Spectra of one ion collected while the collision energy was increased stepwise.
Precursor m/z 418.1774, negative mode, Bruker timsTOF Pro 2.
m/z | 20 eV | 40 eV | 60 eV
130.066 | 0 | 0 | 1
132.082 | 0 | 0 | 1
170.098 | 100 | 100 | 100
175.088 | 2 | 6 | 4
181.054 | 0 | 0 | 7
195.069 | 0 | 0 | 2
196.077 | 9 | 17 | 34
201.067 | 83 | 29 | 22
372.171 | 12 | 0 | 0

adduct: [M+HCOO]-
fragments: 372.171 C23H22N3O2-; 201.067 C11H9N2O2-; 196.077 C13H10NO-; 170.098 C12H12N-
formula: C23H23N3O2
smiles: c1ccc2c(C)c(CC(=O)N3Cc4ccccc4CC3C(N)=O)c(C)nc2c1
